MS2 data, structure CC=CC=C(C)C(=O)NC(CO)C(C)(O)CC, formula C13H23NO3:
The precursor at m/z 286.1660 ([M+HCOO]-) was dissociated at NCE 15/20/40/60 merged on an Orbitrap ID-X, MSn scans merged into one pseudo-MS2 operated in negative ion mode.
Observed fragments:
41.9984 [281]
42.0347 [33]
44.9978 [279]
71.0501 [128]
86.0247 [20]
107.0502 [27]
108.0454 [50]
123.0815 [22]
124.0768 [35]
125.0608 [83]
150.0923 [999]
168.1029 [26]
192.1389 [29]
240.1594 [801]
